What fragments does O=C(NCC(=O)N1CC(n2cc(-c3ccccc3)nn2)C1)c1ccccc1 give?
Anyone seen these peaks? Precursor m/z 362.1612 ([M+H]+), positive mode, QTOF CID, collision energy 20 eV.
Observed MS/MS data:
strong (>30%): 146.0720 [C8H8N3+] 201.1142 [C11H13N4+]
medium (5-30%): 105.0344 [C7H5O+] 130.0663 134.0608 [C8H8NO+] 144.0816 162.0556 [C9H8NO2+] 173.1085 [C11H13N2+]
weak (<5%): 156.0815 362.1622 [C20H20N5O2+]
